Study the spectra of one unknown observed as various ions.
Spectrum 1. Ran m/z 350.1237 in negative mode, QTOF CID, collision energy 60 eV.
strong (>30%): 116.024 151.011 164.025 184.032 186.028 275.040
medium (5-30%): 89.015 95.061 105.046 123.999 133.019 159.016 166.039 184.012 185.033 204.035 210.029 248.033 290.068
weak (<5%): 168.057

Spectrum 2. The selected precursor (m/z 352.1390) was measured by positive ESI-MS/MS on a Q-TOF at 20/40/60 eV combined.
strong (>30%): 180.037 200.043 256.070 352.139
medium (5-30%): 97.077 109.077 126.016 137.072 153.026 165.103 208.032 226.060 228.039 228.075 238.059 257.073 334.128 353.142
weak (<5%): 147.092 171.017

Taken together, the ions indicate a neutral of 351.1310 from 350.1237 as [M-H]-; 351.1317 from 352.1390 as [M+H]+.
Elemental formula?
C16H16F3N5O
For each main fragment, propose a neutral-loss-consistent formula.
from the [M+H]+ precursor, 256.070 C11H9F3N3O+, 238.059 C11H7F3N3+, 228.039 C9H5F3N3O+, 200.043 C8H5F3N3+, 153.026 C7H3F2N2+
Give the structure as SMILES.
Cc1c(C2OCCC2Nc2nc(C(F)(F)F)ccc2C#N)cnn1C
